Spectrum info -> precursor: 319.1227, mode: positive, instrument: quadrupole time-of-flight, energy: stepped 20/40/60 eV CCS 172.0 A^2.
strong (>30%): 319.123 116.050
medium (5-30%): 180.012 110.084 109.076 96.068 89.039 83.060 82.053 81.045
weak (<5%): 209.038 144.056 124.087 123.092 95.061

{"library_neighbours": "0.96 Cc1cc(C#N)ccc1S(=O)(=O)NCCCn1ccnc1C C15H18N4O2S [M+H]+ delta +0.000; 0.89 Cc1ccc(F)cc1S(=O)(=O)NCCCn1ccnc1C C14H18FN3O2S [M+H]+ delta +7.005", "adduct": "[M+H]+", "formula": "C15H18N4O2S", "smiles": "C(CCn1ccnc1C)NS(=O)(=O)c1cc(C#N)ccc1C"}
